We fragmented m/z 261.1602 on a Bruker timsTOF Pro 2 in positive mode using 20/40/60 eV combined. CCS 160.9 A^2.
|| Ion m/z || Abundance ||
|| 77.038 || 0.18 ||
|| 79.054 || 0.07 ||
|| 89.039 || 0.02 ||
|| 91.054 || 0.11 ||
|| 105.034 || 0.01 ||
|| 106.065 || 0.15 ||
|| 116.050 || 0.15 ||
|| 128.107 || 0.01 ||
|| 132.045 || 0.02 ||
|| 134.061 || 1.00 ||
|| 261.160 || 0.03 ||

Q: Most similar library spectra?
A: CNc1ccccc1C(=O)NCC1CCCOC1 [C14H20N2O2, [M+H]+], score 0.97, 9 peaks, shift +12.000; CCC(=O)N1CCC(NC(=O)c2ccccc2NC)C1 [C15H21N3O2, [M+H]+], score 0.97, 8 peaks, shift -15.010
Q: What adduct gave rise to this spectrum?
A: [M+H]+
Q: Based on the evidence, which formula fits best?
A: C15H20N2O2
Q: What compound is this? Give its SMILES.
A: CNc1ccccc1C(=O)N1CCOC2CCCC21
Q: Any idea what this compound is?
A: rac-2-[(4aR,7aS)-octahydrocyclopenta[b][1,4]oxazine-4-carbonyl]-N-methylaniline
